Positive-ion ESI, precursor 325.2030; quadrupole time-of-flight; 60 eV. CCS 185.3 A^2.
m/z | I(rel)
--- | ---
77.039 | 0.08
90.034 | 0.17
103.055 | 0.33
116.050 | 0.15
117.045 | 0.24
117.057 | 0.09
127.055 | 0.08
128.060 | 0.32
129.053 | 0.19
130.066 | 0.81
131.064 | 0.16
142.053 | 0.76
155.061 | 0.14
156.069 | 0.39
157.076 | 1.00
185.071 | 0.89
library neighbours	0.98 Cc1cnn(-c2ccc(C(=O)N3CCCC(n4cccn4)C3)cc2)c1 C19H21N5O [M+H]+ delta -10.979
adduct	[M+H]+
neutral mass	324.1950
candidate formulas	C19H24N4O (+2.2 ppm), C15H29FO6 (+2.8 ppm), C15H32O5S (-4.1 ppm); 24 CHNOPSFCl formulas within 10 ppm
formula	C19H24N4O
fragments	185.071 C11H9N2O+, 157.076 C10H9N2+, 156.069 C10H8N2+, 142.053 C9H6N2+, 130.066 C9H8N+
diagnostic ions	77.039 = phenyl
groups	amide, tertiary amine, benzene ring, pyrrolidine, pyrazole
smiles	Cc1cnn(-c2ccc(C(=O)NCC3CCN(C4CC4)C3)cc2)c1
name	N-[(1-cyclopropylpyrrolidin-3-yl)methyl]-4-(4-methyl-1H-pyrazol-1-yl)benzamide
